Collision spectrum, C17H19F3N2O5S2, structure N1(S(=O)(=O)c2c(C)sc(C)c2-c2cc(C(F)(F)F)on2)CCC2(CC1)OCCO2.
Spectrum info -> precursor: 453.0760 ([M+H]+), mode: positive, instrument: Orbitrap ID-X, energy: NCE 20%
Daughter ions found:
s (over 30%): m/z 83.049 127.075 339.008
m (5 to 30%): m/z 309.982 453.077
w (up to 5%): m/z 115.075
